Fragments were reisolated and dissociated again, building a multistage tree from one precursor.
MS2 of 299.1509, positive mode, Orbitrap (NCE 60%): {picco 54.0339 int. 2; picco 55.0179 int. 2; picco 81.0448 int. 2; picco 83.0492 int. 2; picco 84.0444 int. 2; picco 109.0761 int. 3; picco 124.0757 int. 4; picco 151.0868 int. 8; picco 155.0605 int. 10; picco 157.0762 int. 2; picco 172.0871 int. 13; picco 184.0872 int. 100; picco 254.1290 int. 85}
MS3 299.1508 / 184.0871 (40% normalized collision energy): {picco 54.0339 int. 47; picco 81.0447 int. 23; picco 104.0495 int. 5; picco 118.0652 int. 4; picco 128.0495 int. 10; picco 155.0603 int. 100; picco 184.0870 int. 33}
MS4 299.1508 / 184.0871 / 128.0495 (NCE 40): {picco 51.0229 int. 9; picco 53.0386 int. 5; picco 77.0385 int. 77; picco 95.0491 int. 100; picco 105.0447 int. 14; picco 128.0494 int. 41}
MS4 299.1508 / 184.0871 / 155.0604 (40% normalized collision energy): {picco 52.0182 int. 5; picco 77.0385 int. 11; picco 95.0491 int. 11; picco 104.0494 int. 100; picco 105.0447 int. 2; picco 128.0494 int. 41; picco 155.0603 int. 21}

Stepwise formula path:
C16H19N4O2+, minus C5H9NO2 gives C11H10N3+, minus C2H4N2 gives C9H6N+
C16H19N4O2+, minus C5H9NO2 gives C11H10N3+, minus CH3N gives C10H7N2+
Question: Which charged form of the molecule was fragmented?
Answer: [M+H]+
Question: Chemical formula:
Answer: C16H18N4O2
Question: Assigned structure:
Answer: NC(=O)C1(O)CCN(c2ccnc(-c3ccccc3)n2)CC1
